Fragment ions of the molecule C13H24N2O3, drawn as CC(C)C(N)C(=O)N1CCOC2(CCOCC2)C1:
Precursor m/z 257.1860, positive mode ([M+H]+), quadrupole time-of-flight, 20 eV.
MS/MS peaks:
72.081;47 97.065;4 158.118;100 186.113;17 257.187;65
CCS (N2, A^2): 163.0
